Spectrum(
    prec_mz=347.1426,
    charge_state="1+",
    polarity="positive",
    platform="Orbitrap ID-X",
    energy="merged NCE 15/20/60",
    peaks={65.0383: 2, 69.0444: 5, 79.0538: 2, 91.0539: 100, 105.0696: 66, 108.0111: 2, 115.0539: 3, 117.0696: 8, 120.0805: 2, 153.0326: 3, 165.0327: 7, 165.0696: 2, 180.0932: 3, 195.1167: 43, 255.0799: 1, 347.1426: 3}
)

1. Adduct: [M+H]+
2. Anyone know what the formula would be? C18H22N2O3S
3. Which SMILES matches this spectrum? S(C)(=O)(=O)N(CC(=O)NCc1ccc(C)cc1)Cc1ccccc1
